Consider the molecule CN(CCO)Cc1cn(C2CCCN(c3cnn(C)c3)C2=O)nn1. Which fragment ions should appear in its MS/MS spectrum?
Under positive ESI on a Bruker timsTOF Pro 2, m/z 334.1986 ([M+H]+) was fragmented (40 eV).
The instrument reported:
150.103   999
112.075   82
110.071   80
108.081   179
108.056   95
102.092   55
88.075   45
86.060   52
CCS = 182.2
